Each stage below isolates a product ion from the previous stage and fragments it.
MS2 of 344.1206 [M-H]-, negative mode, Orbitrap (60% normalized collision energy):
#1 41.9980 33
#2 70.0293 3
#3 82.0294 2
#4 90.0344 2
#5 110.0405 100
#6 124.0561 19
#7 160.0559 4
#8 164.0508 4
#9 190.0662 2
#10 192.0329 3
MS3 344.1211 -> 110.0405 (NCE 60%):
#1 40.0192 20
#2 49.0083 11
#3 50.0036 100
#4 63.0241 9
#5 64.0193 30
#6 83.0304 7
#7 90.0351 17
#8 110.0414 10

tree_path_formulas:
C18H16F2N3O2- -(C12H11FN2O2)-> C6H5FN-
Q: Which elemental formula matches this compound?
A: C18H17F2N3O2
Q: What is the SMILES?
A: Cc1cc(N2CCC(NC(=O)Nc3ccc(F)cc3)C2=O)ccc1F
Q: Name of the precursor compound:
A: 3-[1-(4-FLUORO-3-METHYLPHENYL)-2-OXOPYRROLIDIN-3-YL]-1-(4-FLUOROPHENYL)UREA
